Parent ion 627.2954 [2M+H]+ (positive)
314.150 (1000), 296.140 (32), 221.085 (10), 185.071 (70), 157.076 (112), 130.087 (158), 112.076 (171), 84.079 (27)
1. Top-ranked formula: C17H19N3O3
2. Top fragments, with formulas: 314.150 C17H20N3O3+; 296.140 C17H18N3O2+; 185.071 C11H9N2O+; 157.076 C10H9N2+; 130.087 C6H12NO2+; 112.076 C6H10NO+
3. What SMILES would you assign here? O=C(O)C1CCN(C(=O)Cc2ccc(-n3cccn3)cc2)CC1
4. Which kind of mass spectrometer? Bruker timsTOF Pro 2
5. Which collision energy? stepped 20/40/60 eV
6. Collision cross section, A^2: 235.0
